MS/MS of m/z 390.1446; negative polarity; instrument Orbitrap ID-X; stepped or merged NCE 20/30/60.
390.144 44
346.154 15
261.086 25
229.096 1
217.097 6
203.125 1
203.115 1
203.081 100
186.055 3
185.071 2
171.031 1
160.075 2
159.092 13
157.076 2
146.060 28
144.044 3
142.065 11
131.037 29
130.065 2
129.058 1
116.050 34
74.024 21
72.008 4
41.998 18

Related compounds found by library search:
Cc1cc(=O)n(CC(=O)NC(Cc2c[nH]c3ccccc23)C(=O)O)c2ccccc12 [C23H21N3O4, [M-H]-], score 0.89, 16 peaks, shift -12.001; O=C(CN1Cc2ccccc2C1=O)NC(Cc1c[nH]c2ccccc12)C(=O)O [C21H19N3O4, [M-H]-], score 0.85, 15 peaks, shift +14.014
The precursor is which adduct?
[M-H]-
Which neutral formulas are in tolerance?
C17H30ClN3OS2 (0.0 ppm), C19H25ClF3NO2 (-1.8 ppm), C22H21N3O4 (-3.4 ppm), C18H31ClNO2PS (+4.4 ppm); 58 CHNOPSFCl formulas within 5 ppm
Identify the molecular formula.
C22H21N3O4
Key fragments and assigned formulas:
261.086 C13H13N2O4-, 203.081 C11H11N2O2-, 146.060 C9H8NO-, 131.037 C8H5NO-, 116.050 C8H6N-
Structure, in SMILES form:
COc1ccc2c(ccn2CC(=O)NC(Cc2c[nH]c3ccccc23)C(=O)O)c1
